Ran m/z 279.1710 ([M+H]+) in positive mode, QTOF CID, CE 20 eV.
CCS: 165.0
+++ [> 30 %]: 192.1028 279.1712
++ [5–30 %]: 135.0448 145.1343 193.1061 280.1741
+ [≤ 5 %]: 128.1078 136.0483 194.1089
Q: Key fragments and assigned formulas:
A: 192.1028 C11H14NO2+, 145.1343 C7H17N2O+, 135.0448 C8H7O2+
Q: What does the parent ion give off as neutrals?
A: C4H9NO (morpholine) to 192.1028
Q: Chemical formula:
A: C15H22N2O3
Q: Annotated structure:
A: Cc1ccc(O)c(C(=O)NCCCN2CCOCC2)c1
